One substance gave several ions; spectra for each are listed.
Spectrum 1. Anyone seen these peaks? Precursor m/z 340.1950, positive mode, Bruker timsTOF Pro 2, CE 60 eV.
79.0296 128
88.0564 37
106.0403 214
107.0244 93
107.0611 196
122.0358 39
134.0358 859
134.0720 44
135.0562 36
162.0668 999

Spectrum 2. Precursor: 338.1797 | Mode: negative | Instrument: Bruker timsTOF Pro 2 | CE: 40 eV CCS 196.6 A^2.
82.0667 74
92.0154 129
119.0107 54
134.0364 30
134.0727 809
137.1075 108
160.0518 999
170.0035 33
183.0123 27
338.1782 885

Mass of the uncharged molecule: 339.1877 from 340.1950 as [M+H]+, 339.1870 from 338.1797 as [M-H]-.
Q: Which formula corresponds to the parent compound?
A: C16H23F2N5O
Q: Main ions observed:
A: from the [M-H]- precursor, 160.0518 C8H6N3O-; 137.1075 C8H13N2-; 134.0727 C7H8N3-; 119.0107 C5HN3O-; 82.0667 C5H8N-
Q: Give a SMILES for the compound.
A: CCC1CN(C(=O)Nc2cnc(C3CC3)nc2)CCN1CC(F)F
